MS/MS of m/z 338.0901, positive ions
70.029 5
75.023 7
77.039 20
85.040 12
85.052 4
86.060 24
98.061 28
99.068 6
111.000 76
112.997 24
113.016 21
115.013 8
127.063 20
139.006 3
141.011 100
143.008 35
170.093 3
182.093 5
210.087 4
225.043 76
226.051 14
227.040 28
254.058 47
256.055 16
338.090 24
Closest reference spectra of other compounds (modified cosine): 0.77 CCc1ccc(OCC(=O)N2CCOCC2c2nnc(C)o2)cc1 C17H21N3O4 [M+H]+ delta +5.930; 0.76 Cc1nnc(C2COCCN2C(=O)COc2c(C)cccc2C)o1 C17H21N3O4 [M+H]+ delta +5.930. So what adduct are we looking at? [M+H]+. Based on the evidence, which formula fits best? C15H16ClN3O4. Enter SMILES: Cc1nnc(C2COCCN2C(=O)COc2cccc(Cl)c2)o1. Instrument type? Bruker timsTOF Pro 2. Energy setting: stepped 20/40/60 eV. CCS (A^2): 168.4.
